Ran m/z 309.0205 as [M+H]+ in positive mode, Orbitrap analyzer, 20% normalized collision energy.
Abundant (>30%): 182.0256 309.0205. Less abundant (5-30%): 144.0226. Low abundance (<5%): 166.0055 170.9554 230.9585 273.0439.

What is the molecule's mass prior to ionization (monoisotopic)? 308.0135. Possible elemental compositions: C12H9ClN4O2S (-0.8 ppm), C6H8ClF3N4O5 (-1.0 ppm), C9H7ClF2N4O4 (+2.7 ppm), C9H9F5O4S (-3.1 ppm), C9H10ClFN4O3S (-4.5 ppm); 45 CHNOPSFCl formulas within 5 ppm. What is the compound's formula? C12H9ClN4O2S. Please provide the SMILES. Cc1nnc2sc(COc3ccccc3Cl)nn2c1=O.
